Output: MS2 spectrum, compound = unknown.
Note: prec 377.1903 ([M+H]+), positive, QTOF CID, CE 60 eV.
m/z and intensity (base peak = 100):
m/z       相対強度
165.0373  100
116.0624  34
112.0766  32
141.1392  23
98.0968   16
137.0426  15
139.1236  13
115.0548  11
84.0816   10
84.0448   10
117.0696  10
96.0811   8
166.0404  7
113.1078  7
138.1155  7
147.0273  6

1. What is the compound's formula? C20H28N2O3S
2. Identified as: 3-(2,3-dihydro-1H-indene-5-sulfonyl)-1-{octahydro-1H-pyrrolo[1,2-a][1,4]diazepin-2-yl}propan-1-one
3. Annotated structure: O=C(CCS(=O)(=O)c1ccc2c(c1)CCC2)N1CCCN2CCCC2C1
